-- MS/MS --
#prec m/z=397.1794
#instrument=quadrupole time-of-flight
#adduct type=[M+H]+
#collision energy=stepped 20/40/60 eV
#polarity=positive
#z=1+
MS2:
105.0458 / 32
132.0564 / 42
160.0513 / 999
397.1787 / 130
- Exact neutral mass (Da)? 396.1710
- Formula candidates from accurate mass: C20H21FN6O2 (+2.8 ppm), C17H31ClFN2O3P (-6.0 ppm), C19H25FN2O6 (+6.2 ppm), C19H35Cl2O2P (-7.7 ppm), C18H27F3O6 (-9.7 ppm); 111 CHNOPSFCl formulas within 10 ppm
- Suggest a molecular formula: C20H21FN6O2
- Annotation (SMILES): N1(C(=O)c2cnn3ccc(C)nc23)CCN(CC(=O)Nc2ccccc2F)CC1
